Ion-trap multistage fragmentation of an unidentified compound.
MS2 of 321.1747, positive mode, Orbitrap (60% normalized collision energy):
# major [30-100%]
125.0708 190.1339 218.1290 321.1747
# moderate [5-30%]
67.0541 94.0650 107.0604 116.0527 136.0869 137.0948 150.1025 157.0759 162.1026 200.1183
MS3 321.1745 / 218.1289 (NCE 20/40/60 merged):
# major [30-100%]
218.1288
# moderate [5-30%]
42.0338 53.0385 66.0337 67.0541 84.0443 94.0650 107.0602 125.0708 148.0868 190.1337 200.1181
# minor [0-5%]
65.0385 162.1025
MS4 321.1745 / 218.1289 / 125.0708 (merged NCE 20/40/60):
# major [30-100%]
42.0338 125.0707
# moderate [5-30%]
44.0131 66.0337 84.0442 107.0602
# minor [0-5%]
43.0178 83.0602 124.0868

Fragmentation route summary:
C16H25N4OS+, minus C4H9NS gives C12H16N3O+, minus C6H7N gives C6H9N2O+
{"adduct": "[M+H]+", "formula": "C16H24N4OS", "smiles": "C1CSCCN1C(=O)C1CCCN(c2cc(C)nc(C)n2)C1"}
